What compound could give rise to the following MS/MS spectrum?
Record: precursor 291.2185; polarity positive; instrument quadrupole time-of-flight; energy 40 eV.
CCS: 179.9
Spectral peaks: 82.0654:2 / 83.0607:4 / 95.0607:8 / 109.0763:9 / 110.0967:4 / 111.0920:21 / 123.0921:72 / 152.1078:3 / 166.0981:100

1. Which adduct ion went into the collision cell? [M+H]+
2. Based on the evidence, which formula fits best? C16H26N4O
3. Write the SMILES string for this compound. CCc1nn(C)cc1CNC(=O)N1CCCC(C2CC2)C1
